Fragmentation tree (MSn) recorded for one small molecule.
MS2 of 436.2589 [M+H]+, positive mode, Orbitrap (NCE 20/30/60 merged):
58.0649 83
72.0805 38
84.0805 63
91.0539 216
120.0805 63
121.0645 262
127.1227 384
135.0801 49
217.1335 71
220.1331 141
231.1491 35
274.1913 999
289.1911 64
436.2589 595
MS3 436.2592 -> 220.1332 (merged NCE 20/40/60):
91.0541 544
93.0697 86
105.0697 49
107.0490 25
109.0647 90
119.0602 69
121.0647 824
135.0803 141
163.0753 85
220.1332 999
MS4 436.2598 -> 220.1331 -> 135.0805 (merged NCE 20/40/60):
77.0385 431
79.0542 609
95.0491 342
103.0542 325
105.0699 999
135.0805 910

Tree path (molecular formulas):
C26H34N3O3+ -(C13H16N2O)-> C13H18NO2+ -(C4H7NO)-> C9H11O+
{"formula": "C26H33N3O3", "name": "1-BENZYL-3-{4-[3-(2-METHOXYPHENYL)PROPANOYL]-1,4-DIAZEPAN-1-YL}PYRROLIDIN-2-ONE", "smiles": "COc1ccccc1CCC(=O)N1CCCN(C2CCN(Cc3ccccc3)C2=O)CC1"}
